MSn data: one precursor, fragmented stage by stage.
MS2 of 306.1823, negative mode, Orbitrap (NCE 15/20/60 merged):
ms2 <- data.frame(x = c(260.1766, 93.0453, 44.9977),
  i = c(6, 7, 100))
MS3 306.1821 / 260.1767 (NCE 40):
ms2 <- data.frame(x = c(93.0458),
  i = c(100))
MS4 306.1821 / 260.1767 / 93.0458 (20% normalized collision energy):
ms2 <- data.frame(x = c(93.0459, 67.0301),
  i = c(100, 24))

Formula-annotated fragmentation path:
C16H24N3O3-, minus CH2O2 gives C15H22N3O-, minus C10H17NO gives C5H5N2-
Q: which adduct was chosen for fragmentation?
[M+HCOO]-
What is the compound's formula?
C15H23N3O
Give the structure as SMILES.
c1ncc(CC(=O)NC(CC)C2CCCCC2)cn1
